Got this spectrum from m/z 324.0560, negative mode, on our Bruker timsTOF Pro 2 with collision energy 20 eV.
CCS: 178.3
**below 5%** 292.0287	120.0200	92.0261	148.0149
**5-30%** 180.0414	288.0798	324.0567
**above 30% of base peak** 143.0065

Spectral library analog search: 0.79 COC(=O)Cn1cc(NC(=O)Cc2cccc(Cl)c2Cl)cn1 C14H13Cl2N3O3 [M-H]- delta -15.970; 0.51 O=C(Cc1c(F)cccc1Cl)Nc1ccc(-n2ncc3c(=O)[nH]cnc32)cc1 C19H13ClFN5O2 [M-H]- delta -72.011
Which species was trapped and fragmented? [M-H]-
Which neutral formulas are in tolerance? C14H13ClFN3O3 (+1.0 ppm), C9H18F3NO4S2 (+1.1 ppm), C8H15ClF3N3O5 (-6.0 ppm), C6H18Cl2FN7OS (-6.7 ppm), C22H12ClN (-7.8 ppm); 78 CHNOPSFCl formulas within 10 ppm
Formula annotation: C14H13ClFN3O3
Which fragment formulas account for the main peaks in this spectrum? 288.0798 C14H11FN3O3-; 180.0414 C7H6N3O3-; 143.0065 C7H5ClF-
Connectivity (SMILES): C(=O)(Cc1ccc(F)cc1Cl)Nc1cnn(CC(=O)OC)c1
